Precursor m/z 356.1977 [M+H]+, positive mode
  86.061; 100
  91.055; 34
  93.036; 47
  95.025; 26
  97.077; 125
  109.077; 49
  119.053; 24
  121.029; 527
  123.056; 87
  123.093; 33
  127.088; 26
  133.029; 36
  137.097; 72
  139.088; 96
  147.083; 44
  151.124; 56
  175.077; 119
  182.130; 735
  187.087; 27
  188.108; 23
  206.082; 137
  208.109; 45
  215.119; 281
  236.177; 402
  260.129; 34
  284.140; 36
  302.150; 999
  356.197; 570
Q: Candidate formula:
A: C20H25N3O3
Q: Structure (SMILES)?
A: CCn1cc(C2CN(C(=O)c3ccccc3OCC3CC3)CCO2)cn1
Q: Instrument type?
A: Bruker timsTOF Pro 2
Q: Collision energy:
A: 20/40/60 eV combined
Q: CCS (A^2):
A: 186.3
